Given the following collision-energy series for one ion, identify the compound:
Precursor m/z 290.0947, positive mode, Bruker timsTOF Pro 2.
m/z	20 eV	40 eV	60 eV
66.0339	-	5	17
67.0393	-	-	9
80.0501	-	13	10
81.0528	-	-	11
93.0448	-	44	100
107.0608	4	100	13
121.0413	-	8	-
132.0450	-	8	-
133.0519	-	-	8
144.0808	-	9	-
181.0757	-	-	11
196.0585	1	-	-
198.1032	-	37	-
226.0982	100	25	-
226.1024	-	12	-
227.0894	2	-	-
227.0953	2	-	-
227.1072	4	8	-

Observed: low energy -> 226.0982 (C13H12N3O+) base peak; high energy -> 93.0448 (C5H5N2+) base peak.
Precursor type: [M+H]+. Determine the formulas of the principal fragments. 226.0982 C13H12N3O+; 198.1032 C12H12N3+; 93.0448 C5H5N2+. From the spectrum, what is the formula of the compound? C14H15N3O2S. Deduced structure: Cc1cnc(C(=O)Nc2ccccc2CS(C)=O)cn1.
